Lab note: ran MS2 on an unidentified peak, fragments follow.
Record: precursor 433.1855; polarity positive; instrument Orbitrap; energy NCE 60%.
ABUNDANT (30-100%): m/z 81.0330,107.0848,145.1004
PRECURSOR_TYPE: [M+H]+. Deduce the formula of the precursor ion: C23H29O8+. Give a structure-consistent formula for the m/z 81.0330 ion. C5H5O+. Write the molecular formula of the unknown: C23H28O8. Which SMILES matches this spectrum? COC(=O)C1CC(OC(C)=O)C(=O)C2C1(C)CCC1C(=O)OC(c3ccoc3)CC12C. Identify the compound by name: Salvinorin A. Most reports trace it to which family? Lamiaceae.
